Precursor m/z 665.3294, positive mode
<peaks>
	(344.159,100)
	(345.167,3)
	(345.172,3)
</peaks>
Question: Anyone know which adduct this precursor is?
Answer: [2M+Na]+
Question: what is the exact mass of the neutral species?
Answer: 321.1689
Question: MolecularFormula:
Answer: C16H23N3O4
Question: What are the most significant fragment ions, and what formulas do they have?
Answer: 344.159 C16H23N3NaO4+
Question: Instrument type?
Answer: Bruker timsTOF Pro 2
Question: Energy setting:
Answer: 20 eV
Question: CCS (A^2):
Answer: 252.7
